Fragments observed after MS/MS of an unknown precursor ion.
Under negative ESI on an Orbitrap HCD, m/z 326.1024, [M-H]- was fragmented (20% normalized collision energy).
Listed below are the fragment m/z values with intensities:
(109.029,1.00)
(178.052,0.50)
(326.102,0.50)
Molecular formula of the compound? C18H17NO5. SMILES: O=C(NCC1COc2ccccc2O1)C1COc2ccccc2O1. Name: N-(2,3-dihydro-1,4-benzodioxin-2-ylmethyl)-2,3-dihydro-1,4-benzodioxine-2-carboxamide.
